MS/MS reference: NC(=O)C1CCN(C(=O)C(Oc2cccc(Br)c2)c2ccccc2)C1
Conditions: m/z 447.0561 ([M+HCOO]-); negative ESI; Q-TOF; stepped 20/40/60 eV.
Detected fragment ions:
78.918   5 <Br->, 113.071   100 <C5H9N2O->, 170.943   26 <C6H4BrO->, 286.976   17, 401.052   81 <C19H18BrN2O3->
CCS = 198.5
